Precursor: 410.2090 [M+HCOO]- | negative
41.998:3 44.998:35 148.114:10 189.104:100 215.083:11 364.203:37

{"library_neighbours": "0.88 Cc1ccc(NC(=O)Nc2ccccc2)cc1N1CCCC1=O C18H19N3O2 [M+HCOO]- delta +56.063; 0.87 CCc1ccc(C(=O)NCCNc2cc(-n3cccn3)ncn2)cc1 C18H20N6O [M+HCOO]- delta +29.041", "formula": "C22H27N3O2", "rdbe": "11", "smiles": "c1cccc(N2CC(CNC(=O)Nc3ccc(C(C)(C)C)cc3)CC2=O)c1", "instrument": "Orbitrap ID-X", "collision_energy": "NCE 20%"}
